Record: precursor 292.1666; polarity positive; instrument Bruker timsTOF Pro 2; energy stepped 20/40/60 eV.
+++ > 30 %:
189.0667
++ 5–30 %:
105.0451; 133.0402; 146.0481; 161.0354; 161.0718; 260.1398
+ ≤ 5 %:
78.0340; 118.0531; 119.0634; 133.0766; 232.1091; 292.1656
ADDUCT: [M+H]+
FORMULA: C15H21N3O3
SMILES: O=C(c1ccc2c(c1)[nH]c(=O)n2CC)N(CC)CCOC
